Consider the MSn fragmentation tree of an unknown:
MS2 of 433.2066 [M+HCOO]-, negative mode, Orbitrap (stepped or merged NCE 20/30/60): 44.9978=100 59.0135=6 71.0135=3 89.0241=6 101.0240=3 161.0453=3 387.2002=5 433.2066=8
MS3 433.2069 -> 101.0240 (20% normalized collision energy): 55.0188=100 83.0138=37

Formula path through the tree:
C20H33O10- -(C16H28O7)-> C4H5O3-
{"formula": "C19H32O8", "smiles": "C1(C)(C)CC(OC2OC(CO)C(O)C(O)C2O)CC(C)C1(O)C=CC(C)=O", "reported_from": "Breynia fruticosa, Boscia salicifolia"}
